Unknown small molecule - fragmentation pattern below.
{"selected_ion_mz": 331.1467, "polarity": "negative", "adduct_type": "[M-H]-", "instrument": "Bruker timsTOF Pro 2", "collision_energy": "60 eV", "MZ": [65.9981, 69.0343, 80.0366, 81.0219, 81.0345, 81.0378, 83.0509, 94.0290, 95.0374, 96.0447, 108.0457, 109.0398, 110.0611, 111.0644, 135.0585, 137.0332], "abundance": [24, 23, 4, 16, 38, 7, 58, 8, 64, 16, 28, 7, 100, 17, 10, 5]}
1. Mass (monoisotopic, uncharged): 332.1536
2. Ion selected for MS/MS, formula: C18H20FN2O3-
3. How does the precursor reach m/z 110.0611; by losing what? C12H12FNO2
4. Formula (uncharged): C18H21FN2O3
5. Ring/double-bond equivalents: 9
6. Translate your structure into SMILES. CCc1onc(C)c1C(=O)NCC1CCOC1c1ccc(F)cc1
